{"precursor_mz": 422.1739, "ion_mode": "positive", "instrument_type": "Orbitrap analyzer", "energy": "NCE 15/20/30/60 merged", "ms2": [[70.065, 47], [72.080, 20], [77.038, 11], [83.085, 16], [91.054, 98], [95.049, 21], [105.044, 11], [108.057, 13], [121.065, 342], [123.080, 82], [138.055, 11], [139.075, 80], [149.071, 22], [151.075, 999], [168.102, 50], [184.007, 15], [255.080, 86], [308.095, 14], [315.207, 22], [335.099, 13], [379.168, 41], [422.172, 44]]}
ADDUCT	[M+H]+
FORMULA	C20H27N3O5S
SMILES	c1(C(=O)NCc2cc(OC)ccc2OC)[nH]c(C)c(S(=O)(=O)N2CCCC2)c1C
NAME	N-[(2,5-DIMETHOXYPHENYL)METHYL]-3,5-DIMETHYL-4-(PYRROLIDINE-1-SULFONYL)-1H-PYRROLE-2-CARBOXAMIDE
